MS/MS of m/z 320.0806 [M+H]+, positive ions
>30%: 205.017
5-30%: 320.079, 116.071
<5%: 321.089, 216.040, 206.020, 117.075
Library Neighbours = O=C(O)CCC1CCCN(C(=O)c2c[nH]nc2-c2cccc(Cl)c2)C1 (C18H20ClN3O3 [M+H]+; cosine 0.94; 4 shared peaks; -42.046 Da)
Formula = C15H14ClN3O3
Fragments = 205.017 C10H6ClN2O+; 116.071 C5H10NO2+
Name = 1-[3-(3-chlorophenyl)-1H-pyrazole-4-carbonyl]pyrrolidine-3-carboxylic acid
Smiles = O=C(O)C1CCN(C(=O)c2c[nH]nc2-c2cccc(Cl)c2)C1
Instrument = Bruker timsTOF Pro 2
Collision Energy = 20 eV
Ccs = 240.0
